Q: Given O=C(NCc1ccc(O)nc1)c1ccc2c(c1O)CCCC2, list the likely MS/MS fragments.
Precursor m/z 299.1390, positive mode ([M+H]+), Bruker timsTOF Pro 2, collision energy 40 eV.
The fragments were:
(78.0337 3) (C5H4N+) / (80.0497 4) (C5H6N+) / (91.0545 3) (C7H7+) / (96.0445 6) (C5H6NO+) / (107.0492 3) (C7H7O+) / (107.0603 10) (C6H7N2+) / (108.0444 26) (C6H6NO+) / (119.0854 2) (C9H11+) / (125.0713 100) (C6H9N2O+) / (149.0954 3) (C10H13O+) / (175.0759 67) (C11H11O2+) / (192.1023 8) (C11H14NO2+)
Ion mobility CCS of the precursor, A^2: 181.8
